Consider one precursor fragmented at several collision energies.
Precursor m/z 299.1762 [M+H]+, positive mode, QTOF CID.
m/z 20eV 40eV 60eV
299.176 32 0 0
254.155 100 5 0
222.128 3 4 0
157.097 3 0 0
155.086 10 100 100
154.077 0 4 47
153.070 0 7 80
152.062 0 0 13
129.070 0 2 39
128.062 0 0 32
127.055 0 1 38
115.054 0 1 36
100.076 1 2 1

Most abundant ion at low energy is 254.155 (C17H20NO+); at high energy it is 155.086 (C12H11+).
Q: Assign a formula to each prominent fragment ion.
254.155 C17H20NO+, 155.086 C12H11+, 154.077 C12H10+, 153.070 C12H9+, 152.062 C12H8+, 129.070 C10H9+, 128.062 C10H8+, 127.055 C10H7+
Formula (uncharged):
C18H22N2O2
Elucidated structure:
COC1CC(C(N)=O)N(CCc2ccc3ccccc3c2)C1
